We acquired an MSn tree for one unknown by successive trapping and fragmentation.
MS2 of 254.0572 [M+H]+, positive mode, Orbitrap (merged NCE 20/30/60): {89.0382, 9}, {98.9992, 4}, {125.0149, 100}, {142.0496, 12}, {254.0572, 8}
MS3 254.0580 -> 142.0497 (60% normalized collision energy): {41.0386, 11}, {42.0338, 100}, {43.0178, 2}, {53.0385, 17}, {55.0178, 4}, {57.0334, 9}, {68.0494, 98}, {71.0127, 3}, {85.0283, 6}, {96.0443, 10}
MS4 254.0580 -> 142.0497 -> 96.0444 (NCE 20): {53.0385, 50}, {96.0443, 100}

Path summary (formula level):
C12H13ClNO3+ -(C6H5Cl)-> C6H8NO3+ -(CH2O2)-> C5H6NO+
What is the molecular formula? C12H12ClNO3
Inferred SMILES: O=C(O)C1CC(=O)N(Cc2ccccc2Cl)C1
